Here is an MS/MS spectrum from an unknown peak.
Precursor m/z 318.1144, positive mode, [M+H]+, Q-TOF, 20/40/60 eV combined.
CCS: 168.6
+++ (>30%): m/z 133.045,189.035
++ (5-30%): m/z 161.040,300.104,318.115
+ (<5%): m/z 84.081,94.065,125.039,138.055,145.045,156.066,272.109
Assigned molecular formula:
C17H16FNO4
Molecular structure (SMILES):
O=C(O)C1CCCN(C(=O)c2occc2-c2ccc(F)cc2)C1
